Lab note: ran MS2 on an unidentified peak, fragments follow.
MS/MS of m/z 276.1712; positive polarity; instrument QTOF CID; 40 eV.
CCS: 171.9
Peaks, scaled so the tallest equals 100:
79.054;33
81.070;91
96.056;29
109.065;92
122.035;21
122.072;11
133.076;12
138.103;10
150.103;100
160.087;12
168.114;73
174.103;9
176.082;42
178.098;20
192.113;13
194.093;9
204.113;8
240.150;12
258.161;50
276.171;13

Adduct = [M+H]+
Formula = C15H21N3O2
Groups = amide; pyrazole
Smiles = C1(c2cc(NC(=O)C3C4CCCC43)n[nH]2)CCCOC1
